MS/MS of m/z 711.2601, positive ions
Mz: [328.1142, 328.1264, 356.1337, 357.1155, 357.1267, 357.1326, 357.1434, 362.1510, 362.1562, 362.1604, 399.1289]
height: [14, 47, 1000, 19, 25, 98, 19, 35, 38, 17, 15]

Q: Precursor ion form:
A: [2M+H]+
Q: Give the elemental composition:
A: C15H16F3N5O2
Q: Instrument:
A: Bruker timsTOF Pro 2
Q: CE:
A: 20 eV
Q: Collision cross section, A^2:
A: 256.3
